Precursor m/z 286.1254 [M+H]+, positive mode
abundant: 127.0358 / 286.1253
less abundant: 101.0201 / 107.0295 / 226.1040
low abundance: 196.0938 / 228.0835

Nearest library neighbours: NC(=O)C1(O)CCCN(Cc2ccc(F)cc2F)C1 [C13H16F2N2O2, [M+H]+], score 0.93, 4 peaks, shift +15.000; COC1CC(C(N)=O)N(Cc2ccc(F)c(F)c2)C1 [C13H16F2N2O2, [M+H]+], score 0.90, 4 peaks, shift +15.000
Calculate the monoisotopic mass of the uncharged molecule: 285.1176
Neutral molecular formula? C14H17F2NO3
Main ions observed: 226.1040 C12H14F2NO+; 127.0358 C7H5F2+; 107.0295 C7H4F+
Q: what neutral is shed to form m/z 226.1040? C2H4O2
Annotation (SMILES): COC(=O)C1CN(Cc2cccc(F)c2F)CC(C)O1
MS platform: Bruker timsTOF Pro 2
CE: 20/40/60 eV combined
CCS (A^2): 164.0
